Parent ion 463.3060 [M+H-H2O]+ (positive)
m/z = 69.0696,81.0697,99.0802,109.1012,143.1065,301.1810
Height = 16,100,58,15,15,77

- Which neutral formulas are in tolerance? C27H44O7 (+1.2 ppm), C28H40N4O3 (-1.6 ppm), C27H48Cl2F2 (-1.7 ppm), C28H45FO3S (+4.0 ppm); 41 CHNOPSFCl formulas within 5 ppm
- Neutral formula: C27H44O7
- Best-matching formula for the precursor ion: C27H43O6+
- Hallmark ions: 69.0696 = prenyl cation
- What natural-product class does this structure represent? Terpenoids; Steroids; Ecdysteroids
- Inferred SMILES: CC(C)(O)CCC(O)C(C)(O)C1CCC2(O)C3=CC(=O)C4CC(O)C(O)CC4(C)C3CCC12C
- Proposed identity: 20-HYDROXYECDYSONE
- Source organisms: Rhaponticum carthamoides, Ajuga reptans and others
- Which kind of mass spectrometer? Orbitrap ID-X
- Energy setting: stepped or merged NCE 20/30/60
